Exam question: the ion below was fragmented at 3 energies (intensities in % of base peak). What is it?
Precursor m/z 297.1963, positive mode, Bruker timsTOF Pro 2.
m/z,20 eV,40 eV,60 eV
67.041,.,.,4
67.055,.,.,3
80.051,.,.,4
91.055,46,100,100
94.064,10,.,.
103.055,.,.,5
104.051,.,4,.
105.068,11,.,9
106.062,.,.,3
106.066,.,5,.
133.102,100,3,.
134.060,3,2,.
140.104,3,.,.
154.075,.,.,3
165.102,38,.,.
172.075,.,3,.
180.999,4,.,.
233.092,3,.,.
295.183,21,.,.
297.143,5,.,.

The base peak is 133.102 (C10H13+) when the collision energy is low and 91.055 (C7H7+) when it is high.
Q: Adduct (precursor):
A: [M+H]+
Q: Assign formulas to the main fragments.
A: 165.102 C9H13N2O+, 133.102 C10H13+, 105.068 C8H9+, 94.064 C6H8N+, 91.055 C7H7+
Q: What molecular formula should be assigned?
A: C19H24N2O
Q: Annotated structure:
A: CC(C)C(c1ccccc1)N(C)CC(=O)Nc1ccccc1
